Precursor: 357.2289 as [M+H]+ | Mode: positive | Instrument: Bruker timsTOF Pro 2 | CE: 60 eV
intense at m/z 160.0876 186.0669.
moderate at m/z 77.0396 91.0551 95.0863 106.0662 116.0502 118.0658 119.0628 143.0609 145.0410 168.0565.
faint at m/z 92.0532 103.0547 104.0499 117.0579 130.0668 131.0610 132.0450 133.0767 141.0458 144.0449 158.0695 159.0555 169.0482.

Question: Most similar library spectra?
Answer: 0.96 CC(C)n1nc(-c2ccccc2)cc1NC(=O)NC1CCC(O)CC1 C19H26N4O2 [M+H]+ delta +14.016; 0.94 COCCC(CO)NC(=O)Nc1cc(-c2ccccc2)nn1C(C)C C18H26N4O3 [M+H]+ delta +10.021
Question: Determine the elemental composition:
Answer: C20H28N4O2
Question: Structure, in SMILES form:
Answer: CC(C)n1nc(-c2ccccc2)cc1NC(=O)NC1CCC(CO)CC1
